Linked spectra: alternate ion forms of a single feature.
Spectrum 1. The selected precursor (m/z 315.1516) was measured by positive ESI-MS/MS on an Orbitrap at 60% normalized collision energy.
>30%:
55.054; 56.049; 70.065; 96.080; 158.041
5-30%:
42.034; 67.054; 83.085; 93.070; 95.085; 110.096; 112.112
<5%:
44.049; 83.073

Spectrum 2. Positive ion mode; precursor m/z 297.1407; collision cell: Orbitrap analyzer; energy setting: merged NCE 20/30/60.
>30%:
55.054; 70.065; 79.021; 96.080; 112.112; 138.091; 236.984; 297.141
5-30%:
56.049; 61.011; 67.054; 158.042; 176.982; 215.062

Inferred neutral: 314.1443 from 315.1516 as [M+H]+, 314.1440 from 297.1407 as [M+H-H2O]+
Question: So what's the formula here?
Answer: C15H20F2N2O3
Question: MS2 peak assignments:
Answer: from the [M+H-H2O]+ precursor, 138.091 C8H12NO+, 112.112 C7H14N+, 96.080 C6H10N+, 70.065 C4H8N+, 55.054 C4H7+
Question: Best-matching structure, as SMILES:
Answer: CCC1(O)CCN(C(=O)Nc2cc(F)c(F)cc2OC)CC1
